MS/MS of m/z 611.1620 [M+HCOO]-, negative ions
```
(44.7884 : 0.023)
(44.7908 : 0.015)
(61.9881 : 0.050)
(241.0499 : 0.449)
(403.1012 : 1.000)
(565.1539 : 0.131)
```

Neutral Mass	566.1636
Formula	C26H30O14
Fragments	565.1539 C26H29O14-; 241.0499 C14H9O4-
Class	Phenylpropanoids and polyketides > 2-arylbenzofuran flavonoids
Np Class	Shikimates and Phenylpropanoids / Isoflavonoids / 2-arylbenzofurans
Groups	phenol, alcohol, glycoside, benzene ring, furan
Smiles	OCC1OC(Oc2cc(O)cc(-c3cc4ccc(OC5OC(CO)C(O)C(O)C5O)cc4o3)c2)C(O)C(O)C1O
Name	Mulberroside F
Main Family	Moraceae
Instrument	Orbitrap ID-X
Collision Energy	15% (normalized)
